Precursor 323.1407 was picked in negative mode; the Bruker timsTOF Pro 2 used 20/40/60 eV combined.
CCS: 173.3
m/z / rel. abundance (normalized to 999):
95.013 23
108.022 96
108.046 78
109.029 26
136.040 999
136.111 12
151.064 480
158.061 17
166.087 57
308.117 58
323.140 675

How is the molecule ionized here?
[M-H]-
What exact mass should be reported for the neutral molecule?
324.1474
Characteristic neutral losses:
CH3 (a methyl radical) to 308.117
Suggest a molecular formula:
C19H20N2O3
Assigned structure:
c12ccccc1c(C(=O)N(C)c1ccc(OC)c(OC)c1)c(C)[nH]2
